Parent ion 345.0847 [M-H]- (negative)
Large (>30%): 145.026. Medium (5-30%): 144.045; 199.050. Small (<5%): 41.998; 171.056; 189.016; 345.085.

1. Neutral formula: C18H13F3N2O2
2. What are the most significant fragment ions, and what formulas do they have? 199.050 C11H7N2O2-, 145.026 C7H4F3-, 144.045 C9H6NO-, 41.998 CNO-
3. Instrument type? Orbitrap ID-X
4. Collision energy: 45% (normalized)
